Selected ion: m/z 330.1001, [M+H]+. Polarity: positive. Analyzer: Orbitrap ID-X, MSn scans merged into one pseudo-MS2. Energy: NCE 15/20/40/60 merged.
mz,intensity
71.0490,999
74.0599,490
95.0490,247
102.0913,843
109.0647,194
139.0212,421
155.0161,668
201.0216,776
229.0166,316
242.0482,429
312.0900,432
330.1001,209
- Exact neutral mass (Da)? 329.0933
- Chemical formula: C14H19NO6S
- Which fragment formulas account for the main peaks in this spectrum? 312.0900 C14H18NO5S+, 242.0482 C10H12NO4S+, 201.0216 C8H9O4S+, 155.0161 C7H7O2S+, 139.0212 C7H7OS+, 102.0913 C5H12NO+, 74.0599 C3H8NO+, 71.0490 C4H7O+
- Neutral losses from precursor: H2O (water) to 312.0900
- Which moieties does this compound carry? carboxylic acid; methoxy; sulfonamide; benzene ring
- Structure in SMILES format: COc1ccc(S(=O)(=O)N(C)C2CCOC2)c(CC(=O)O)c1
